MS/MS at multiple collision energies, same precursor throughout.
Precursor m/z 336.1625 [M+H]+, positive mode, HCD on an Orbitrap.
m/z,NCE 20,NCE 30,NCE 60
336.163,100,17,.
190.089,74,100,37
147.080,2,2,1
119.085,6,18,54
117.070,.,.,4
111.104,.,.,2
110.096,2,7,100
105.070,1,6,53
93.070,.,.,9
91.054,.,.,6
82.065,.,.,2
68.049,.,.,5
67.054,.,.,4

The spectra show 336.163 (C18H26NO3S+) as the strongest signal at low energy, with 110.096 (C7H12N+) taking its place at high energy.
FORMULA	C18H25NO3S
SMILES	Cc1ccccc1CCC(=O)N1C2CCC1CC(S(C)(=O)=O)C2
